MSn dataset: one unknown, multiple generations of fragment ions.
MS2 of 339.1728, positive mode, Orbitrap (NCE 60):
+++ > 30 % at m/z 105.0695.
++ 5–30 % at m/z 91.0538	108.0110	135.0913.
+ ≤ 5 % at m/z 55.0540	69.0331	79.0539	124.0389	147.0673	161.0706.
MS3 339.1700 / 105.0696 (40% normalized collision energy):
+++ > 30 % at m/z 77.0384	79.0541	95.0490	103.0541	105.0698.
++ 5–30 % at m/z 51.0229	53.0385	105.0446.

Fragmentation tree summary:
C17H27N2O3S+, minus C9H18N2O3S gives C8H9+
Question: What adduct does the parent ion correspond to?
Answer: [M+H]+
Question: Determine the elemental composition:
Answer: C17H26N2O3S
Question: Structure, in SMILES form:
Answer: O=S(C)(=O)N(CC(=O)NC(C)c1ccccc1)C1CCCCC1
